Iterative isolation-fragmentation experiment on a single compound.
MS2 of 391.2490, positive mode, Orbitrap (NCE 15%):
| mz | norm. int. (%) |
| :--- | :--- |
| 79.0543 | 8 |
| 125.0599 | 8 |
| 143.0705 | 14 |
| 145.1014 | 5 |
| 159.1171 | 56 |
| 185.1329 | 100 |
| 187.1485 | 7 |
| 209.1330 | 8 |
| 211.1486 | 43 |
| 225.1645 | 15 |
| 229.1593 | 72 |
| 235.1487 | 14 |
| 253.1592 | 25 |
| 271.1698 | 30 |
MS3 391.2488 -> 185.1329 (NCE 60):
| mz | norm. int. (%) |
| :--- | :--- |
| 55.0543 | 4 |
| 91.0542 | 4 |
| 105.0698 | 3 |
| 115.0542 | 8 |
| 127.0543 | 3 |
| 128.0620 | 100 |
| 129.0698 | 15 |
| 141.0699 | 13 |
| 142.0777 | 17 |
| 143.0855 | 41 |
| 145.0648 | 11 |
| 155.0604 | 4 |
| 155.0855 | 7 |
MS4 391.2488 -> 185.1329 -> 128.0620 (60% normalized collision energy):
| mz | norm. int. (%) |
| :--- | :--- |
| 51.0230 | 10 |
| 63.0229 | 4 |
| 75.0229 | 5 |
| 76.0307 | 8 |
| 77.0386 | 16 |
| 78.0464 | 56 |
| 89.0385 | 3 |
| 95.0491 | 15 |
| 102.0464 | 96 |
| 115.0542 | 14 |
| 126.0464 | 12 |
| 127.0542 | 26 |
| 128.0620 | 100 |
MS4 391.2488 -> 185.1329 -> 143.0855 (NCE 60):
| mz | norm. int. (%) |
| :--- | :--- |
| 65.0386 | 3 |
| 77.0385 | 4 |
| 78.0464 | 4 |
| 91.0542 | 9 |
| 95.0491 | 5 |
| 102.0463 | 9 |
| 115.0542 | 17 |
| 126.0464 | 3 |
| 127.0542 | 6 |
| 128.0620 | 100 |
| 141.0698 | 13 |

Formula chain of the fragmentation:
C23H35O5+ -(C9H18O5)-> C14H17+ -(C4H9)-> C10H8+
C23H35O5+ -(C9H18O5)-> C14H17+ -(C3H6)-> C11H11+
Adduct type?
[M+H]+
Write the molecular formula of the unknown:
C23H34O5
Compound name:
Mevastatin
Can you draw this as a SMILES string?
CCC(C)C(=O)OC1CCC=C2C=CC(C)C(CCC3CC(O)CC(=O)O3)C21
Dominant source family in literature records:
Trichocomaceae
